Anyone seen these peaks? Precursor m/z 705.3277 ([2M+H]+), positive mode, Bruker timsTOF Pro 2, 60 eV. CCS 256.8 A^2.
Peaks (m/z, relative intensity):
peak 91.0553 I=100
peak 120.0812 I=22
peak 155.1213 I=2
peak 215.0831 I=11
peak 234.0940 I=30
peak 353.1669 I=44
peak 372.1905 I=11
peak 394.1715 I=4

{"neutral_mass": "352.1598", "precursor_ion": "C36H45F4N4O6+", "fragments": "353.1669 C18H23F2N2O3+, 234.0940 C10H14F2NO3+, 215.0831 C9H12FN2O3+, 120.0812 C8H10N+, 91.0553 C4H8FO+", "formula": "C18H22F2N2O3", "rdbe": "8", "groups": "amide, lactam, alcohol, benzene ring, piperidine", "smiles": "FC(F)C1(O)CCN(C(=O)C2CC(=O)N(Cc3ccccc3)C2)CC1"}
